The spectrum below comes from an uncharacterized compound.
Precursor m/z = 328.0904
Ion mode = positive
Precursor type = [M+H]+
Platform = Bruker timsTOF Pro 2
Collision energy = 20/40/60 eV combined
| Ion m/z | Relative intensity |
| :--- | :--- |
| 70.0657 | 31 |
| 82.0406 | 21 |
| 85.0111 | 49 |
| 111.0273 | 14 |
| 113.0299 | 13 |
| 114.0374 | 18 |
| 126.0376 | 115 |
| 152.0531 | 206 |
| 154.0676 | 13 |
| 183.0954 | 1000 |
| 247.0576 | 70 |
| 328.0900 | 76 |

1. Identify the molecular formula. C12H17N5O2S2
2. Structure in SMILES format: Cc1nc2c(s1)C(N(C)S(=O)(=O)c1cn(C)nn1)CCC2
3. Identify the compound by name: N,1-dimethyl-N-(2-methyl-4,5,6,7-tetrahydro-1,3-benzothiazol-7-yl)-1H-1,2,3-triazole-4-sulfonamide
